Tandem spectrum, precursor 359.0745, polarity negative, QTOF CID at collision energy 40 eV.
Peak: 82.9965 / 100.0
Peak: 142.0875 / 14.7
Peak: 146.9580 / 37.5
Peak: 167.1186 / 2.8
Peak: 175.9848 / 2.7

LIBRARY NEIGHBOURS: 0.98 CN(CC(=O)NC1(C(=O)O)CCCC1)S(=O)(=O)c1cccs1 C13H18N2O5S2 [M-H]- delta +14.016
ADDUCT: [M-H]-
FORMULA: C14H20N2O5S2
NAME: 1-[2-(N-methylthiophene-2-sulfonamido)acetamido]cyclohexane-1-carboxylic acid
SMILES: CN(CC(=O)NC1(C(=O)O)CCCCC1)S(=O)(=O)c1cccs1
